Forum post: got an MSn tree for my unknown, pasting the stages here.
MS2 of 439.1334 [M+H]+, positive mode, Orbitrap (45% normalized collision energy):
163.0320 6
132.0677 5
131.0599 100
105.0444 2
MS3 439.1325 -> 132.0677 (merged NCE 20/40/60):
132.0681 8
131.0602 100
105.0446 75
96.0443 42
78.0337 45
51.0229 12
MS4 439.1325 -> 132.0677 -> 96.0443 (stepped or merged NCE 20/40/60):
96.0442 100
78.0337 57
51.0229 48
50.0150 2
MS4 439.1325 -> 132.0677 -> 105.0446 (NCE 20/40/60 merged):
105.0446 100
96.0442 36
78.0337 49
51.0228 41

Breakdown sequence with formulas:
C24H19N6OS+ -(C16H11N4OS)-> C8H8N2+ -(C2H3)-> C6H5N2+
Question: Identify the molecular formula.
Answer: C24H18N6OS
Question: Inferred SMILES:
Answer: COc1ccc(-c2nc3ccccc3c3nnc(SCc4cn5ccccc5n4)n23)cc1
Question: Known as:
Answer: 3-[({IMIDAZO[1,2-A]PYRIDIN-2-YL}METHYL)SULFANYL]-5-(4-METHOXYPHENYL)-[1,2,4]TRIAZOLO[4,3-C]QUINAZOLINE
